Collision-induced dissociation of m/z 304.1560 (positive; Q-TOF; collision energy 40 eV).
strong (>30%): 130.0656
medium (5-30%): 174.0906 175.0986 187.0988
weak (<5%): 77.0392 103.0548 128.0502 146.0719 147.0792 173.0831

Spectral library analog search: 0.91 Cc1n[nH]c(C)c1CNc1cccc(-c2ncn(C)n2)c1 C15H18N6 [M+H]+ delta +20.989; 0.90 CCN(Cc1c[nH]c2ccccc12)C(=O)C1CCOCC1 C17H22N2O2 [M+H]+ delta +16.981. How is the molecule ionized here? [M+H]+. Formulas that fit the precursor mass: C18H17N5 (+1.1 ppm), C12H24F3NO2S (+2.4 ppm), C15H18FN5O (-2.7 ppm), C10H21N7O2S (+3.2 ppm), C7H20ClF2N9 (-3.6 ppm); 22 CHNOPSFCl formulas within 10 ppm. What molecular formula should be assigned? C18H17N5. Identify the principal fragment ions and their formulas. 175.0986 C9H11N4+, 174.0906 C9H10N4+, 130.0656 C9H8N+. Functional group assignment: aniline nitrogen; benzene ring; indole. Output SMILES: c1nnc(-c2cccc(NCc3cccc4cc[nH]c34)c2)n1C.
